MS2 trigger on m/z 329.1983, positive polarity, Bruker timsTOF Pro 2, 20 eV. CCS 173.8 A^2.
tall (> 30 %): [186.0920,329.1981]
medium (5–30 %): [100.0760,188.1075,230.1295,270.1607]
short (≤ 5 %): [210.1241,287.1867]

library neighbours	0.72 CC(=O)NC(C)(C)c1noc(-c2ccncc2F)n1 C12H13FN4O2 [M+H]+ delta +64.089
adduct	[M+H]+
formula	C18H24N4O2
fragments	270.1607 C16H20N3O+, 230.1295 C13H16N3O+, 210.1241 C10H16N3O2+, 100.0760 C5H10NO+
smiles	CC(=O)NC(C)(C)c1noc(C2CCN(c3ccccc3)C2C)n1
